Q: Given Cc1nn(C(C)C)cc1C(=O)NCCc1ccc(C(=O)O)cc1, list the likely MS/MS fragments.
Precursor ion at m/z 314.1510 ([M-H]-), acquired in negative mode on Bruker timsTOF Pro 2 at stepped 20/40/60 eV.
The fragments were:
ion 81.046: 26 = C4H5N2-
ion 91.055: 3 = C7H7-
ion 108.033: 3 = C5H4N2O-
ion 123.093: 4 = C7H11N2-
ion 124.052: 7 = C5H6N3O-
ion 135.045: 4 = C8H7O2-
ion 166.099: 7 = C8H12N3O-
ion 228.115: 94 = C13H14N3O-
ion 229.135: 3
ion 270.161: 7 = C16H20N3O-
ion 314.152: 100 = C17H20N3O3-
